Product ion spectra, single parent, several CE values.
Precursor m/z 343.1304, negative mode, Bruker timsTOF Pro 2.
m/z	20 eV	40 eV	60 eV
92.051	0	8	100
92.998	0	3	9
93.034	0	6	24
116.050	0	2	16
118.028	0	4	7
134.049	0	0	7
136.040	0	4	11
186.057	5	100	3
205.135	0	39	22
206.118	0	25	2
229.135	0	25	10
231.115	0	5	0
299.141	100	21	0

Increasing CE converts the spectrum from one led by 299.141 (C17H19N2O3-) to one led by 92.051 (C6H6N-).
adduct: [M-H]-
fragments: 299.141 C17H19N2O3-, 229.135 C14H17N2O-, 205.135 C12H17N2O-, 186.057 C11H8NO2-, 92.051 C6H6N-
formula: C18H20N2O5
smiles: CCC(C)(C)NC(=O)c1ccc(NC(=O)c2ccc(C(=O)O)o2)cc1
